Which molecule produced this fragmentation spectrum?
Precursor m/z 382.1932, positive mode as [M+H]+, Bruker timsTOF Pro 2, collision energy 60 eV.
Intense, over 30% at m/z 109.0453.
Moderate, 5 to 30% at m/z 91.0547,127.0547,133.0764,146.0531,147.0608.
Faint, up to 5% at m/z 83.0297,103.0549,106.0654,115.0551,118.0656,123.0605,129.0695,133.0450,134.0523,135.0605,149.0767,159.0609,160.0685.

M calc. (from [M+H]+): 382.1932 - 1.0073 = 381.1859 Da
formula_candidates=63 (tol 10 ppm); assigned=C22H24FN3O2; error=+1.8 ppm; rdbe=12
Product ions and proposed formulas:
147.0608 C10H8F+, loss of C12H17N3O2
146.0531 C10H7F+, loss of C12H18N3O2
133.0764 C8H9N2+, loss of C14H16FNO2
109.0453 C7H6F+, loss of C15H19N3O2; fluorobenzyl
91.0547 C7H7+, loss of C15H18FN3O2; benzyl/tropylium
Spectrum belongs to 4-[(4-fluorophenyl)methyl]-N-{[3-(4-methylphenyl)-1,2,4-oxadiazol-5-yl]methyl}oxan-4-amine (C22H24FN3O2); structure given as Cc1ccc(-c2noc(CNC3(Cc4ccc(F)cc4)CCOCC3)n2)cc1.
